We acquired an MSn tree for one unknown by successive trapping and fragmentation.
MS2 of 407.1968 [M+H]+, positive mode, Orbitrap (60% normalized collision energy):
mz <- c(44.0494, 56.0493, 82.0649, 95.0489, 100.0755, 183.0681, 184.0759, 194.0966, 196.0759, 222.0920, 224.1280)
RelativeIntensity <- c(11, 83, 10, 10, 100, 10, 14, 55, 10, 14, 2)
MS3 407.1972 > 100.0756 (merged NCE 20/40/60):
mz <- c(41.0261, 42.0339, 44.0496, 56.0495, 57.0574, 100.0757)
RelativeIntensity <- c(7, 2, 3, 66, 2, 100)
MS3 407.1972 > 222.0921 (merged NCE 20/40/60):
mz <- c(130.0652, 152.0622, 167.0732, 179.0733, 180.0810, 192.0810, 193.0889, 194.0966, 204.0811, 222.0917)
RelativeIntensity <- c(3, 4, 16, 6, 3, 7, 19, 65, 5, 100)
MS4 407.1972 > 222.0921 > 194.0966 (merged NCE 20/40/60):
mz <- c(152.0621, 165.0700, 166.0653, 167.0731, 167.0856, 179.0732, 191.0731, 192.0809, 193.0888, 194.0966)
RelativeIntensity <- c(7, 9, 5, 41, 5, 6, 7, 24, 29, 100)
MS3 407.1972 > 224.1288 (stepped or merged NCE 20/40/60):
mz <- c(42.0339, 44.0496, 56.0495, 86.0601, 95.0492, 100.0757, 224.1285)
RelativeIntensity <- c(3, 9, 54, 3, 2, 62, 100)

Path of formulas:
C24H27N2O4+ -(C19H17NO3)-> C5H10NO+
C24H27N2O4+ -(C9H15NO3)-> C15H12NO+ -(CO)-> C14H12N+
C24H27N2O4+ -(C12H9NO)-> C12H18NO3+
{"formula": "C24H26N2O4", "class": "Indoles and derivatives / Carbazoles", "name": "carvedilol", "smiles": "COc1ccccc1OCCNCC(O)COc1cccc2[nH]c3ccccc3c12"}
